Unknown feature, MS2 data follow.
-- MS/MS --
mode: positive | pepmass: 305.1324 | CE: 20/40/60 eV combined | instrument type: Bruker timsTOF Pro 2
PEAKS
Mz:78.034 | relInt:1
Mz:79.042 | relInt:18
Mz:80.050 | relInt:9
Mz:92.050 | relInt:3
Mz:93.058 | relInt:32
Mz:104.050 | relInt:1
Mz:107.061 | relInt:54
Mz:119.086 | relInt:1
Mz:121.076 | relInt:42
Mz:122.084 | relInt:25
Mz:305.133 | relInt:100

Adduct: [M+H]+
Neutral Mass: 304.1245
Precursor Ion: C16H21N2O2S+
Fragments: 122.084 C7H10N2+, 121.076 C7H9N2+, 107.061 C6H7N2+, 93.058 C6H7N+, 79.042 C5H5N+
Formula: C16H20N2O2S
Rdbe: 8
Groups: sulfonamide; benzene ring; pyridine
Smiles: Cc1cc(C)c(S(=O)(=O)N(C)Cc2cccnc2)c(C)c1
Name: N,2,4,6-tetramethyl-N-[(pyridin-3-yl)methyl]benzene-1-sulfonamide
